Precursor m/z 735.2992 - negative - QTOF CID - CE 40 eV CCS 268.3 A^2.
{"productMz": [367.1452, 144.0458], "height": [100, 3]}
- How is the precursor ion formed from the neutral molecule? [2M-H]-
- Which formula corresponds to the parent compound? C24H20N2O2
- Does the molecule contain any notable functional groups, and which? amide; benzene ring; pyridine
- Molecular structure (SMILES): CC(NC(=O)c1cc2ccccc2c(=O)[nH]1)c1ccc(-c2ccccc2)cc1
